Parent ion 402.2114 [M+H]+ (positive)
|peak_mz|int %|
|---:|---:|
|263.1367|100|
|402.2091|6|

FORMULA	C18H26F3N5O2
PRECURSOR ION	C18H27F3N5O2+
SMILES	COc1nccnc1N(C)CC1CCN(C2CCN(CC(F)(F)F)C2=O)CC1
INSTRUMENT	Orbitrap ID-X
COLLISION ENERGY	NCE 15
